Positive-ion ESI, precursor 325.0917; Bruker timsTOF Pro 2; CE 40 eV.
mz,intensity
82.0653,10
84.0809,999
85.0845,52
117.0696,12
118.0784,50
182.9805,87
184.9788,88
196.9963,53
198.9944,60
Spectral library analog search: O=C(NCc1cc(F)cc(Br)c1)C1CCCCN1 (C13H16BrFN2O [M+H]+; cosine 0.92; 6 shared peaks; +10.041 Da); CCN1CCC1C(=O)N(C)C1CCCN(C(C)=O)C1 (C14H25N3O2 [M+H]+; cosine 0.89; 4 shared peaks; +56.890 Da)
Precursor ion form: [M+H]+
Q: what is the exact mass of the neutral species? 324.0837
What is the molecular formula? C15H21BrN2O
Annotated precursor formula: C15H22BrN2O+
Functional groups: amide, primary amine, benzene ring, piperidine, aryl bromide
Canonical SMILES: Cc1cc(CCC(=O)N2CCCC(N)C2)ccc1Br
Name: 1-(3-aminopiperidin-1-yl)-3-(4-bromo-3-methylphenyl)propan-1-one
